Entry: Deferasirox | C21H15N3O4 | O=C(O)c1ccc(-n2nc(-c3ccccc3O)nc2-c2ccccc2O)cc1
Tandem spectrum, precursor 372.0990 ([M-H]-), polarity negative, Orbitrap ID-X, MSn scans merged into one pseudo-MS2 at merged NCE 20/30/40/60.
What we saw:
high (above 30% of base peak):
328.1078 [C20H14N3O2-] 118.0297
mid (5-30%):
372.0973 [C21H14N3O4-] 252.0771 [C14H10N3O2-] 133.0406
low (below 5%):
310.0974 [C20H12N3O-] 209.0716
